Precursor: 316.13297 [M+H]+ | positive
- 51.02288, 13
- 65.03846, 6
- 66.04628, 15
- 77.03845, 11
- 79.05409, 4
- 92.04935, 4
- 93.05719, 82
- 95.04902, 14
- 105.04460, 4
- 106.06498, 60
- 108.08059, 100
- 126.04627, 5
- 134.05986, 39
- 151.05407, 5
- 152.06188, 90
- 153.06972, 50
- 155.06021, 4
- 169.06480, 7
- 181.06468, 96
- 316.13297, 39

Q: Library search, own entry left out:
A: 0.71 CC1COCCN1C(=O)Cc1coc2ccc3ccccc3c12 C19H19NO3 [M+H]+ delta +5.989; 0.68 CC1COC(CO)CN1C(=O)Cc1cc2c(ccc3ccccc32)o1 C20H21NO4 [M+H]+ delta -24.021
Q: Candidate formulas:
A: C21H17NO2 (-0.7 ppm), C8H16F3N7O3 (-3.1 ppm), C16H17F4NO (+3.4 ppm), C18H18FNO3 (-4.4 ppm), C9H20F2N5O3P (-4.7 ppm); 24 CHNOPSFCl formulas within 5 ppm
Q: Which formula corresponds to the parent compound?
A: C21H17NO2
Q: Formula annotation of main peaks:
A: 181.06468 C13H9O+; 152.06188 C12H8+; 108.08059 C7H10N+; 106.06498 C7H8N+; 93.05719 C6H7N+
Q: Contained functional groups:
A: amide; benzene ring; furan
Q: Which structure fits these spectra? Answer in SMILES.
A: c1cccc2ccc3occ(CC(=O)N(C)c4ccccc4)c3c12
Q: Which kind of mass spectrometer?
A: Orbitrap ID-X, MSn scans merged into one pseudo-MS2
Q: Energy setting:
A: stepped or merged NCE 20/30/40/60
